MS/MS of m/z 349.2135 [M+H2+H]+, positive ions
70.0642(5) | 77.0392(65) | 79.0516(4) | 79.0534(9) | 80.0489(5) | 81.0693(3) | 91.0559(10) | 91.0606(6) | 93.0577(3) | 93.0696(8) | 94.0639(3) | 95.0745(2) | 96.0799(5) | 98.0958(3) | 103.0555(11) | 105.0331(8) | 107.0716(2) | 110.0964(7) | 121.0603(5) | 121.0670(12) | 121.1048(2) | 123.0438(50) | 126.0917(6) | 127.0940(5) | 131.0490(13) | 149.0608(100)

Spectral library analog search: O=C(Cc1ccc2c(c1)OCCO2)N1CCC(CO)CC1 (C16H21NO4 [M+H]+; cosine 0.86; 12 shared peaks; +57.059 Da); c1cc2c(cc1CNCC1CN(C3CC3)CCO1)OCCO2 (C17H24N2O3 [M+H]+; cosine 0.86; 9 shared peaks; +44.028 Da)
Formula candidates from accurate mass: C19H26N2O4 (+3.8 ppm), C16H30ClF3O2 (+5.6 ppm), C16H30N2O4S (-5.9 ppm); 40 CHNOPSFCl formulas within 10 ppm
From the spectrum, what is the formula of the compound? C19H26N2O4
What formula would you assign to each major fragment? 149.0608 C9H9O2+, 131.0490 C9H7O+, 123.0438 C7H7O2+, 105.0331 C7H5O+, 103.0555 C8H7+, 91.0559 C7H7+, 79.0534 C6H7+, 77.0392 C6H5+
Characteristic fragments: 91.0559 = benzyl/tropylium, 77.0392 = phenyl
Rings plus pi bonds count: 8
Propose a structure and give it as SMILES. CCN(Cc1ccc2c(c1)OCCO2)C(=O)CN1CC(O)C2(CC2)C1
Instrument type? Bruker timsTOF Pro 2
CE: 60 eV
CCS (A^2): 185.9
